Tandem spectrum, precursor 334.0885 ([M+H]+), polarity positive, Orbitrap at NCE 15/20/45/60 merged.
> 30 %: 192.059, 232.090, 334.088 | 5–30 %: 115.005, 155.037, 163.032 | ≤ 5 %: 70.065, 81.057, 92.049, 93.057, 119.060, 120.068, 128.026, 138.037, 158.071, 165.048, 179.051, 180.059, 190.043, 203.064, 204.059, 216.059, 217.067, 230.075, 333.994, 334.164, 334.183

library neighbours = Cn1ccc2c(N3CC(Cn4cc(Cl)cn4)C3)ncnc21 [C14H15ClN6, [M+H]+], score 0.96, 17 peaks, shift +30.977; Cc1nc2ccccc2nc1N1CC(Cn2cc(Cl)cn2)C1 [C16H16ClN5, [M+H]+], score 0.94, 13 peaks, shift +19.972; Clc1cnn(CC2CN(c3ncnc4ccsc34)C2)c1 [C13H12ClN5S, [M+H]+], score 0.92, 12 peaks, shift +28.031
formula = C15H16ClN5S
precursor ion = C15H17ClN5S+
fragments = 232.090 C12H14N3S+; 192.059 C9H10N3S+; 163.032 C8H7N2S+
rdbe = 10
groups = thiophene; pyrazole; pyrimidine; aryl chloride
smiles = Cc1sc2ncnc(N3CC(Cn4cc(Cl)cn4)C3)c2c1C
name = 4-chloro-1-[(1-{5,6-dimethylthieno[2,3-d]pyrimidin-4-yl}azetidin-3-yl)methyl]-1H-pyrazole
